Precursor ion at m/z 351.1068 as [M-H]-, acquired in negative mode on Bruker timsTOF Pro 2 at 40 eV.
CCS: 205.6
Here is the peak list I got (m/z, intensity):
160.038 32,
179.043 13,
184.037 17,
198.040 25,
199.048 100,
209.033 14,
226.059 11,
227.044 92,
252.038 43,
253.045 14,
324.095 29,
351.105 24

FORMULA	C16H15F3N4O2
FRAGMENTS	324.095 C15H13F3N3O2-, 226.059 C10H7F3N3-, 209.033 C10H4F3N2-
SMILES	C(=O)(Nc1cnn(-c2ccc(C(F)(F)F)cc2)c1)C1CCCC(=O)N1
